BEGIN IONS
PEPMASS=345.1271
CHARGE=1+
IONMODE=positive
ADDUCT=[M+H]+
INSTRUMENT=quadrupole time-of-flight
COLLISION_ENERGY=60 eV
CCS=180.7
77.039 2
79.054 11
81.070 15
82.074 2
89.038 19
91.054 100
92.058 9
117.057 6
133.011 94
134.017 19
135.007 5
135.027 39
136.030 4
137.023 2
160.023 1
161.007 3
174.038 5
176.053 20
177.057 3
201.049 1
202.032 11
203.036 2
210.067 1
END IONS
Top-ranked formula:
C18H20N2O3S
Peak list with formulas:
176.053 C10H10NS+, 91.054 C7H7+, 89.038 C7H5+, 81.070 C6H9+, 79.054 C6H7+
Which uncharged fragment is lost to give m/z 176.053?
C8H11NO3
Give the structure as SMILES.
N(C(=O)c1sc(C)nc1-c1ccccc1)C1CCC(C(=O)O)CC1
